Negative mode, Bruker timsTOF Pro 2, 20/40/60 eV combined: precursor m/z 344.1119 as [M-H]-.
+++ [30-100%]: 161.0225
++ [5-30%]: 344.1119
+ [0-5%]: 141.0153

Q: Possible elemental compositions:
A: C16H18F3NO4 (+1.1 ppm), C12H20N5O5P (-3.0 ppm), C13H26Cl2FN3S (-4.9 ppm); 67 CHNOPSFCl formulas within 10 ppm
Q: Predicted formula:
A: C16H18F3NO4
Q: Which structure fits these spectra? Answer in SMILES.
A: CC(Oc1ccccc1C(F)(F)F)C(=O)N1CCCC(C(=O)O)C1
